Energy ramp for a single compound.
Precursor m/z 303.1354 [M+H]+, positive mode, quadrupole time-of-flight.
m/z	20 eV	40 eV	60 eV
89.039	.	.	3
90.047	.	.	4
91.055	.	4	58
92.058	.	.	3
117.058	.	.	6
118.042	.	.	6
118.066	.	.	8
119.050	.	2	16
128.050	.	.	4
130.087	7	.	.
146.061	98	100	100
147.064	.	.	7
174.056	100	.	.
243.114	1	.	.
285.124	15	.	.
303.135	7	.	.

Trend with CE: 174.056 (C10H8NO2+) dominant early, 146.061 (C9H8NO+) dominant late.
Product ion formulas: 285.124 C16H17N2O3+; 174.056 C10H8NO2+; 146.061 C9H8NO+; 119.050 C8H7O+; 91.055 C7H7+. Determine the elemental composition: C16H18N2O4. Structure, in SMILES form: O=C(O)CC1CCCN1C(=O)CN1Cc2ccccc2C1=O.
